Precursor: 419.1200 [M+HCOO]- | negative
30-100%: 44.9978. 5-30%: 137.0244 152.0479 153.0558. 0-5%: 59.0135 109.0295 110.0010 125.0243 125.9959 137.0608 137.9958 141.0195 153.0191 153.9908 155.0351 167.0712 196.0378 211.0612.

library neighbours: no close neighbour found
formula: C16H22O10
precursor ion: C17H23O12-
diagnostic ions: 59.0135 = acetate or sugar cross-ring ion
groups: ester, alcohol, methoxy, glycoside, benzene ring
name: C16H22O10
smiles: C1(O)C(OC(=O)c2cc(OC)c(OC)c(OC)c2)OC(CO)C(O)C1O
instrument: Orbitrap ID-X
collision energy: 60% (normalized)
